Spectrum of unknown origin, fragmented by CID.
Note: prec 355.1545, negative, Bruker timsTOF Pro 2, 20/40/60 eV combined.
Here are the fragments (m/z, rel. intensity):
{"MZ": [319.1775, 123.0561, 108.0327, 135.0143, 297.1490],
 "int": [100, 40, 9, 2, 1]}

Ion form [M+Cl]-; neutral M computed as 355.1545 - 34.9694 = 320.1851.
Accurate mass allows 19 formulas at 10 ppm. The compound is C16H24N4O3 (+0.8 ppm, 7 rings plus double bonds).
Reading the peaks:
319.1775 C16H23N4O3-, loss of hydrogen chloride (ClH)
123.0561 C6H7N2O-, loss of C10H17ClN2O2
Substructures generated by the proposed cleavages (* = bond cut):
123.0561 *Nc1ccnc(OC)c1
The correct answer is N-(2-methoxypyridin-4-yl)-2-methyl-4-(morpholin-4-yl)pyrrolidine-1-carboxamide, C16H24N4O3, SMILES COc1cc(NC(=O)N2CC(N3CCOCC3)CC2C)ccn1.
